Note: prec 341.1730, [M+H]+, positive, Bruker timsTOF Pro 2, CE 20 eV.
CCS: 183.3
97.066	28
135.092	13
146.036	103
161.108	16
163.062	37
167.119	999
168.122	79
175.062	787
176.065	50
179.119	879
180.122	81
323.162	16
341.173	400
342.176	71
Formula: C17H20N6O2
Q: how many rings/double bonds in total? 11
Connectivity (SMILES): Cn1nccc1C1OCCCC1CNC(=O)c1ccc2nc[nH]c2n1
